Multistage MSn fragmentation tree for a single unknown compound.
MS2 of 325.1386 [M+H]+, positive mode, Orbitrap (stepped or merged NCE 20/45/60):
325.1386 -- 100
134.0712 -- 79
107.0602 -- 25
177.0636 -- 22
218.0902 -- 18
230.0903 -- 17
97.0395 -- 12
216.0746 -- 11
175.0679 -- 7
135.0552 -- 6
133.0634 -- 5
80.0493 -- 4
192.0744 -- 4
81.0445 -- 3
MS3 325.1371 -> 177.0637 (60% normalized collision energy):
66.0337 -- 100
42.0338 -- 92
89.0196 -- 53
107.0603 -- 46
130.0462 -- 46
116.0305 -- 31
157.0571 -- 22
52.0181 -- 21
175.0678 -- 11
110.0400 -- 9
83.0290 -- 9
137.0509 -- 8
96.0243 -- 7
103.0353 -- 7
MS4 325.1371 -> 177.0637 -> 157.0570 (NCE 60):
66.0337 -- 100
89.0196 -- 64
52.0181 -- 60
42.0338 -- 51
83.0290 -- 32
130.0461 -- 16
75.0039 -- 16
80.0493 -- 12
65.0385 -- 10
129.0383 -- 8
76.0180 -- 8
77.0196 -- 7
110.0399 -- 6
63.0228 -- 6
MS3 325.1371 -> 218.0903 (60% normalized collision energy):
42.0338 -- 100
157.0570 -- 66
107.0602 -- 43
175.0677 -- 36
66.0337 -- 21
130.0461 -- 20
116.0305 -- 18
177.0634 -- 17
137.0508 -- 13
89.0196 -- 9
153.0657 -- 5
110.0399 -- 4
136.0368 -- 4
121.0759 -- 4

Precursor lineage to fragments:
C14H16F3N6+ -(C5H5N3)-> C9H11F3N3+
FORMULA	C14H15F3N6
SMILES	C(F)(F)(F)c1cc(N(C)C2CN(c3cnccn3)C2)nc(C)n1
NAME	N,2-dimethyl-N-[1-(pyrazin-2-yl)azetidin-3-yl]-6-(trifluoromethyl)pyrimidin-4-amine
